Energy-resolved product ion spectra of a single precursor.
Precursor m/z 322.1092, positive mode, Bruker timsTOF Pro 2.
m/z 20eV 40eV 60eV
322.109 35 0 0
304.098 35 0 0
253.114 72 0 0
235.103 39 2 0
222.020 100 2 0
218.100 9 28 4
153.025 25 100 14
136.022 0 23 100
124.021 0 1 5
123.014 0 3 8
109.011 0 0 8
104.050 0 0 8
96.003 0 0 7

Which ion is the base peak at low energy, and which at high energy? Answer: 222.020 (C8H7F3NOS+) and 136.022 (C7H6NS+), respectively.
Q: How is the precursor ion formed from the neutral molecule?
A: [M+H]+
Q: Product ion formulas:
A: 304.098 C14H17F3NOS+; 253.114 C13H19NO2S+; 235.103 C13H17NOS+; 222.020 C8H7F3NOS+; 218.100 C13H16NS+; 153.025 C7H7NOS+; 136.022 C7H6NS+
Q: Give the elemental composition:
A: C14H18F3NO2S
Q: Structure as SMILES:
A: OC1(CC)CCN(c2ccccc2S(=O)C(F)(F)F)CC1
